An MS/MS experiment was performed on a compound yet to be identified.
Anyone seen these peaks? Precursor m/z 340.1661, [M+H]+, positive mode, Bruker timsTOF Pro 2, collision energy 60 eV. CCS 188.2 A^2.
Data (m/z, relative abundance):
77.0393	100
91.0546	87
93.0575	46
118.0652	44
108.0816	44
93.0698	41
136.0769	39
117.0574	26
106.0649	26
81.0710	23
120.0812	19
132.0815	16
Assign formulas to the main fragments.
118.0652 C8H8N+; 108.0816 C7H10N+; 93.0575 C6H7N+; 91.0546 C7H7+; 77.0393 C6H5+
Fragment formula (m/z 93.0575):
C6H7N+
Neutral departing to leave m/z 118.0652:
C11H14N2O3
What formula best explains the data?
C19H21N3O3
Substructure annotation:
amide, lactam, phenol, benzene ring, pyridine, piperazine
Proposed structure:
CC(C)c1cc(C(=O)N2CCN(c3ccccc3)C(=O)C2)cc(O)n1
